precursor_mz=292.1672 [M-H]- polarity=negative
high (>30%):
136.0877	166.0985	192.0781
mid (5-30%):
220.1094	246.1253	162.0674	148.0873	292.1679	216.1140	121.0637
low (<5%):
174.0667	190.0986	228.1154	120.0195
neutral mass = 293.1739
formula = C15H23N3O3
fragments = 192.0781 C9H10N3O2-, 166.0985 C8H12N3O-, 136.0877 C7H10N3-
smiles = CCOC1CC(C(=O)Nc2cc(C3CCOCC3)[nH]n2)C1
instrument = Bruker timsTOF Pro 2
collision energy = 40 eV
ccs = 182.9
